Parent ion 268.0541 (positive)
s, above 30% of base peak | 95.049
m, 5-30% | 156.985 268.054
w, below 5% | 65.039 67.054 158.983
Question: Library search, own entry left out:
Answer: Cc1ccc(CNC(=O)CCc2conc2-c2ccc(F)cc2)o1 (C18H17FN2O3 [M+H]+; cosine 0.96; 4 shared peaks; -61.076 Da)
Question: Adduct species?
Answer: [M+H-H2O]+
Question: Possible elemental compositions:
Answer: C14H11N3O2S (+0.7 ppm), C22H7N (-1.6 ppm), C13H13ClFNO3 (+2.1 ppm), C9H12ClN7S (+3.7 ppm), C6H10ClF2N7O2 (+7.5 ppm); 41 CHNOPSFCl formulas within 10 ppm
Question: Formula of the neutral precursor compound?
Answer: C13H13ClFNO3
Question: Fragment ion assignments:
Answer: 156.985 C7H3ClFO+; 95.049 C6H7O+
Question: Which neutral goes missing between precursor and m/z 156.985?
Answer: C6H9NO
Question: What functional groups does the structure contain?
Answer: carboxylic acid, amide, benzene ring, aryl fluoride, aryl chloride
Question: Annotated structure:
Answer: O=C(NC1CCCC1C(=O)O)c1ccc(F)c(Cl)c1
Question: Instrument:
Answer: Bruker timsTOF Pro 2
Question: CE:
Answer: 20 eV
Question: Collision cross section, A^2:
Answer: 157.3
